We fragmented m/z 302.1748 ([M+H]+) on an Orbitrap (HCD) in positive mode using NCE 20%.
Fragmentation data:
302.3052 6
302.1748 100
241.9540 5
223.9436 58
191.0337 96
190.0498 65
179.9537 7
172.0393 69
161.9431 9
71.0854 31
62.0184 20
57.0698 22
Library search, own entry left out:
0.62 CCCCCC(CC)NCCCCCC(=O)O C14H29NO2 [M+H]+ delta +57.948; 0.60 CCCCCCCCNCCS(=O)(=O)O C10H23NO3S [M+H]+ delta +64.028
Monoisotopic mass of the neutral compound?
301.1678
Possible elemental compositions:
C16H25F2NS (-0.2 ppm), C18H23NO3 (-0.9 ppm), C9H25FN5O3P (-1.3 ppm), C13H26F3NOS (-4.0 ppm), C15H24FNO4 (-4.7 ppm); 12 CHNOPSFCl formulas within 5 ppm
What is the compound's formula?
C18H23NO3
Diagnostic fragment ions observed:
57.0698 = butyl cation
Annotated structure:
CCCCC(CC)CNC(=O)c1cc2ccccc2c(=O)o1
What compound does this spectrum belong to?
N-(2-ethylhexyl)-1-oxo-1H-isochromene-3-carboxamide
